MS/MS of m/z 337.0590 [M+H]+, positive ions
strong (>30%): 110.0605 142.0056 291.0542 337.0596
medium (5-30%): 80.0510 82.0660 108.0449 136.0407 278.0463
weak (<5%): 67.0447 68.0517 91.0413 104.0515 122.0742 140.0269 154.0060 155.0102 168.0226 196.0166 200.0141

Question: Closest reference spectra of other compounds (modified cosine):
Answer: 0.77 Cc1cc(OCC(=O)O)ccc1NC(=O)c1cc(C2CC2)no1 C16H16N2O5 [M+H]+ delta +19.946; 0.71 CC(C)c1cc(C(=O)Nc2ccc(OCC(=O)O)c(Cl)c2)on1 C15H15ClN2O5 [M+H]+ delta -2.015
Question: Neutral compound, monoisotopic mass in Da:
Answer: 336.0513
Question: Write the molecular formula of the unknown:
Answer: C15H13ClN2O5
Question: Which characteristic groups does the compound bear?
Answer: carboxylic acid, amide, benzene ring, aryl chloride
Question: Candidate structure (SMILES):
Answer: O=C(O)COc1ccc(NC(=O)c2cc(C3CC3)no2)cc1Cl
Question: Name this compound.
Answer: 2-[2-chloro-4-(3-cyclopropyl-1,2-oxazole-5-amido)phenoxy]acetic acid
Question: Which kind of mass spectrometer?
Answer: Bruker timsTOF Pro 2
Question: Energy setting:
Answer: stepped 20/40/60 eV
Question: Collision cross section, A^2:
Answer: 168.3
